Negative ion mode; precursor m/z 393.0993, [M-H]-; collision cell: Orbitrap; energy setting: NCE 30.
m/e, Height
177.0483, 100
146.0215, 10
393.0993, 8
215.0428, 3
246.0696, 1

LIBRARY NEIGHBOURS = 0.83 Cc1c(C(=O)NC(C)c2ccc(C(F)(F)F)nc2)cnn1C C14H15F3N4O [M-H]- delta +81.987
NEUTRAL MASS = 394.1075
FORMULA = C18H17F3N4OS
SMILES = Cc1nn(CCNC(=O)c2ccc(C(F)(F)F)nc2)c(C)c1-c1ccsc1
